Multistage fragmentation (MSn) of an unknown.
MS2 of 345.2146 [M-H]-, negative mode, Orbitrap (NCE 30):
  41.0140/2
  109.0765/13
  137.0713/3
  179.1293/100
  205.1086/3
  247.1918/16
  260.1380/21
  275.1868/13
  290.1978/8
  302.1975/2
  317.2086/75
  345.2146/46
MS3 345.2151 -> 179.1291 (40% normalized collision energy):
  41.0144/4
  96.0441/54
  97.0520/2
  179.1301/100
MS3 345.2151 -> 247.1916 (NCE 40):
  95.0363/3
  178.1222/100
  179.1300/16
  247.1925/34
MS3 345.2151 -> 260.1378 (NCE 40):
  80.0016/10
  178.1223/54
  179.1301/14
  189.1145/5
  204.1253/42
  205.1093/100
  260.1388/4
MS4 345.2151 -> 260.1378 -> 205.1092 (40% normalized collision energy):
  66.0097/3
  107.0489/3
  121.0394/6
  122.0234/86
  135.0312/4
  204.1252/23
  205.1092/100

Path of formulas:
C16H25N8O- -(C7H10N4O)-> C9H15N4-
C16H25N8O- -(C2H2N4O)-> C14H23N4-
{"formula": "C16H26N8O", "smiles": "CCC(C)C(C(=O)Nc1n[nH]c(CCC2CCCC2)n1)n1cnnn1"}
